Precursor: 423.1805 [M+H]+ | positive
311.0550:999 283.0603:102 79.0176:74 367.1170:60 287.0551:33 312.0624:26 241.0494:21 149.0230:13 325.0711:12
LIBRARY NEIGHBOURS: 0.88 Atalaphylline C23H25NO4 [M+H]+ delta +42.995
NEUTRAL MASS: 422.1729
FORMULA: C25H26O6
PRECURSOR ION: C25H27O6+
FRAGMENTS: 367.1170 C21H19O6+; 311.0550 C17H11O6+; 287.0551 C15H11O6+; 283.0603 C16H11O5+; 79.0176 C5H3O+
NEUTRAL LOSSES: C4H8 (butene) to 367.1170
RDBE: 13
CLASS: Flavonoids
NAME: Epimedokoreanin B
SMILES: CC(C)=CCc1cc(-c2cc(=O)c3c(O)cc(O)c(CC=C(C)C)c3o2)cc(O)c1O
INSTRUMENT: Orbitrap ID-X
COLLISION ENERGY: 60% (normalized)
